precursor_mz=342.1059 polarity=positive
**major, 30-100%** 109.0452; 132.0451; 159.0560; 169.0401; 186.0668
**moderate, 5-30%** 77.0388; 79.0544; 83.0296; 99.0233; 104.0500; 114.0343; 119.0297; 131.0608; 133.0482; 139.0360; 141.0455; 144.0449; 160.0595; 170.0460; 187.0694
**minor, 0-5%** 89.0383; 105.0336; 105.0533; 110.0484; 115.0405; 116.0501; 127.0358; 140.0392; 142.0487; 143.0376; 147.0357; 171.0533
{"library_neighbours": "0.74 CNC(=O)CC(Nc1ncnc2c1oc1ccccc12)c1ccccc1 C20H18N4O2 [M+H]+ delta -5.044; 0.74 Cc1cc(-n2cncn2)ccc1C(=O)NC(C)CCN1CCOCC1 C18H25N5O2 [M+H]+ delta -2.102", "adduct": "[M+H]+", "candidate_formulas": "C8H20ClF3N5O2P (-2.6 ppm), C18H13F2N3O2 (+3.1 ppm), C12H21ClF5NS (-5.0 ppm); 80 CHNOPSFCl formulas within 10 ppm", "formula": "C18H13F2N3O2", "fragments": "169.0401 C10H5N2O+, 139.0360 C8H5F2+, 119.0297 C8H4F+, 109.0452 C7H6F+, 77.0388 C6H5+", "diagnostic_ions": "109.0452 = fluorobenzyl; 77.0388 = phenyl", "smiles": "c1(NC(CO)c2c(F)cccc2F)ncnc2c1oc1ccccc12", "instrument": "Bruker timsTOF Pro 2", "collision_energy": "60 eV", "ccs": "178.5"}
